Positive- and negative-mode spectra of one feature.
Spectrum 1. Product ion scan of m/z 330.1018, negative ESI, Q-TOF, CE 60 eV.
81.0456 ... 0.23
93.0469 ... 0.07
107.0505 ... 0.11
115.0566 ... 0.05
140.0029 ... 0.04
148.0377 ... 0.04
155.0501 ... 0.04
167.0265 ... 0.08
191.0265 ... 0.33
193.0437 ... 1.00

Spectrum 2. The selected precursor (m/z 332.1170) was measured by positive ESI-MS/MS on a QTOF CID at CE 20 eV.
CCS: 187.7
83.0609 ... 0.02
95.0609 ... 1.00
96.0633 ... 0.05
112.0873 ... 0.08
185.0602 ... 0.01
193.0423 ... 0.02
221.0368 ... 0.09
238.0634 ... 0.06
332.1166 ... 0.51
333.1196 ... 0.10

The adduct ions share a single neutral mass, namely 331.1091 from 330.1018 as [M-H]-; 331.1097 from 332.1170 as [M+H]+.
{"formula": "C17H18ClN3O2", "fragments": "from the [M+H]+ precursor, 238.0634 C12H13ClNO2+; 221.0368 C12H10ClO2+; 112.0873 C5H10N3+; 95.0609 C5H7N2+", "smiles": "C12(CCOc3ccc(Cl)cc31)CC2C(=O)NCc1nc[nH]c1C"}
